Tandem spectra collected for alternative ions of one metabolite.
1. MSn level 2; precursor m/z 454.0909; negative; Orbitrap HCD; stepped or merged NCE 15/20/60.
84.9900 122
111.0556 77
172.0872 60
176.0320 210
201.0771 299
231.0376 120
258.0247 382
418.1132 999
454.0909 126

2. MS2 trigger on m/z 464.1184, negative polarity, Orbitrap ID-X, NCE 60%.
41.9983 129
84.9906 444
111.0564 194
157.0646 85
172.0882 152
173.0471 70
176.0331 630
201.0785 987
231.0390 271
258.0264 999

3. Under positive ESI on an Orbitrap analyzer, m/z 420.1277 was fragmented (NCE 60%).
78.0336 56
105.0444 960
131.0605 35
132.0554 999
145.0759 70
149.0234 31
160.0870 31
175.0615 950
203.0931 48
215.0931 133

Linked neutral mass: 419.1215 from 454.0909 as [M+Cl]-; 419.1202 from 464.1184 as [M+HCOO]-; 419.1204 from 420.1277 as [M+H]+
- Anyone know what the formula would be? C19H16F3N5O3
- Formula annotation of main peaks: from the [M+H]+ precursor, 215.0931 C11H11N4O+, 203.0931 C10H11N4O+, 175.0615 C8H7N4O+, 132.0554 C7H6N3+, 78.0336 C5H4N+
- 2D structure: C(=O)(Cn1nc(-c2cccnc2)n(C2CC2)c1=O)Nc1ccc(OC(F)(F)F)cc1
